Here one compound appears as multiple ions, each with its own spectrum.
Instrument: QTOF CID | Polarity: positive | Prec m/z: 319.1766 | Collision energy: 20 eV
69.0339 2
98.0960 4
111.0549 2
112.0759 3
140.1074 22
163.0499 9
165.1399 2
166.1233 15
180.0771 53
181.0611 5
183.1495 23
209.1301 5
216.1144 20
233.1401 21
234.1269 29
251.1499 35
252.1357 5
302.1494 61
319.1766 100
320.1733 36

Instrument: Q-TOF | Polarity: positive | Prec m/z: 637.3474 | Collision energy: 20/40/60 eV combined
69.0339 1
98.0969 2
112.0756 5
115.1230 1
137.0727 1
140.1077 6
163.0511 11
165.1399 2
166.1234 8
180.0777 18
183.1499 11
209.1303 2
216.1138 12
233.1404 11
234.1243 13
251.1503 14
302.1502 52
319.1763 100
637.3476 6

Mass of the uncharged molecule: 318.1693 from 319.1766 as [M+H]+; 318.1701 from 637.3474 as [2M+H]+.
FORMULA	C16H22N4O3
FRAGMENTS	from the [2M+H]+ precursor, 319.1763 C16H23N4O3+, 302.1502 C16H20N3O3+, 251.1503 C12H19N4O2+, 234.1243 C12H16N3O2+, 180.0777 C8H10N3O2+
SMILES	CC1(C)CN(C(=O)C2CC2)CCN1C(=O)c1cc(C(N)=O)c[nH]1
